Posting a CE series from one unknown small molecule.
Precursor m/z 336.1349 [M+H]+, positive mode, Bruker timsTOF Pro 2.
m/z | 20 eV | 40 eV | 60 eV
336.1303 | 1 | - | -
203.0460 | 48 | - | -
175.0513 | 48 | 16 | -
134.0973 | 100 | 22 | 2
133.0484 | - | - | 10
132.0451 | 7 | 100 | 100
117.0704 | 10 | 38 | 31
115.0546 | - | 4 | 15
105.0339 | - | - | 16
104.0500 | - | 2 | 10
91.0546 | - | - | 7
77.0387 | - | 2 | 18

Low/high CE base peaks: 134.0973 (C9H12N+) / 132.0451 (C8H6NO+).
Q: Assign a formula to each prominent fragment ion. 203.0460 C10H7N2O3+; 175.0513 C9H7N2O2+; 134.0973 C9H12N+; 132.0451 C8H6NO+; 117.0704 C9H9+; 115.0546 C9H7+; 77.0387 C6H5+. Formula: C19H17N3O3. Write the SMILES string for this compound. c1ccc2c(c1)C(C)N(C(=O)Cn1c(=O)[nH]c(=O)c3ccccc31)C2.
